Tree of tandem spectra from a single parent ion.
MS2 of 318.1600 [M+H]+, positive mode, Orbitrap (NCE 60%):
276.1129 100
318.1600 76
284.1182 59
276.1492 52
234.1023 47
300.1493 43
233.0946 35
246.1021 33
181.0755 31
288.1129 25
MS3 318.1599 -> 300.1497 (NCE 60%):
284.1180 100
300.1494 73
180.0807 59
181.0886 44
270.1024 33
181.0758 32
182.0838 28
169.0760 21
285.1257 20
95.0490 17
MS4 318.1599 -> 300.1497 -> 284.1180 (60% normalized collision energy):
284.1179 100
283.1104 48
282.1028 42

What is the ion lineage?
C20H20N3O+ -(H2O)-> C20H18N3+ -(CH4)-> C19H14N3+
1. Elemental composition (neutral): C20H19N3O
2. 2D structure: CC1(C)CC(=O)c2c(nn(-c3ccccc3)c2-c2cccnc2)C1
